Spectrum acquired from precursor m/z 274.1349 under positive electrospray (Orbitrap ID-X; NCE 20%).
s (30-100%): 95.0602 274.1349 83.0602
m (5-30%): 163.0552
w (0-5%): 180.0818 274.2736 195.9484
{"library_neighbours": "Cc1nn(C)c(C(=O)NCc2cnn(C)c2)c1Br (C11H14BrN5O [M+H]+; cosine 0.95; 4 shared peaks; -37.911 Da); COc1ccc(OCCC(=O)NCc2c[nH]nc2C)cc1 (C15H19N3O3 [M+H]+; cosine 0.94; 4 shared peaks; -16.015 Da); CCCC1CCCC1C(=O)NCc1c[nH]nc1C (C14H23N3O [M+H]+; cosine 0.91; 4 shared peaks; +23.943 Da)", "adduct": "[M+H]+", "candidate_formulas": "C15H16FN3O (-0.4 ppm), C7H18ClF2N7 (-1.5 ppm), C17H20ClN (-2.9 ppm); 7 CHNOPSFCl formulas within 5 ppm", "formula": "C15H16FN3O", "smiles": "Cc1[nH]ncc1CNC(=O)C1CC1c1ccc(F)cc1"}
